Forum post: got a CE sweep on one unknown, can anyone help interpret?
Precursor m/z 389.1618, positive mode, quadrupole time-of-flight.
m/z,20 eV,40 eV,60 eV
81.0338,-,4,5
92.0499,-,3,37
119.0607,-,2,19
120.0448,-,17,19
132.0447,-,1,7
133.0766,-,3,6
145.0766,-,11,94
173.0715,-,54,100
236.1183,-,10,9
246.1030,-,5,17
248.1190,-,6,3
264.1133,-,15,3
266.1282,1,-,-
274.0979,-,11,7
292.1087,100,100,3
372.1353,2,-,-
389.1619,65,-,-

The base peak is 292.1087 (C17H14N3O2+) when the collision energy is low and 173.0715 (C10H9N2O+) when it is high.
{"adduct": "[M+H]+", "fragments": "292.1087 C17H14N3O2+; 274.0979 C17H12N3O+; 264.1133 C16H14N3O+; 246.1030 C16H12N3+; 173.0715 C10H9N2O+; 145.0766 C9H9N2+; 120.0448 C7H6NO+; 119.0607 C7H7N2+", "formula": "C22H20N4O3", "smiles": "Cc1ccc2nc(CNc3ccccc3C(=O)NCc3ccco3)cc(=O)n2c1"}
